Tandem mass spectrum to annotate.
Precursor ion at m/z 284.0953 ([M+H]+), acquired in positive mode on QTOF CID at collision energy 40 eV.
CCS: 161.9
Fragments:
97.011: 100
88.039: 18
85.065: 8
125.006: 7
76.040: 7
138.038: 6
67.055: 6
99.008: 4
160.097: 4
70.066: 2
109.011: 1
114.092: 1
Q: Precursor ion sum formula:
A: C13H18NO4S+
Q: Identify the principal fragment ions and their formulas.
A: 125.006 C6H5OS+; 97.011 C5H5S+; 88.039 C3H6NO2+; 85.065 C5H9O+; 76.040 C2H6NO2+
Q: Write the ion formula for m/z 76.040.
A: C2H6NO2+
Q: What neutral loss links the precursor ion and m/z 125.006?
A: C7H13NO3
Q: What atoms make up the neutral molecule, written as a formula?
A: C13H17NO4S
Q: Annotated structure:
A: C(C(=O)O)N(C(=O)Cc1cccs1)C1CCOCC1
